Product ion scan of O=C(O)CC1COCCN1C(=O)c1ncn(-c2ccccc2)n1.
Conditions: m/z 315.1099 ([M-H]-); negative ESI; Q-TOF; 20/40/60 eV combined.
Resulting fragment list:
#1 m/z:92.0500 | abundance:6
#2 m/z:117.0467 | abundance:40
#3 m/z:144.0571 | abundance:100
#4 m/z:271.1205 | abundance:31
#5 m/z:315.1087 | abundance:15
CCS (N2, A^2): 183.8
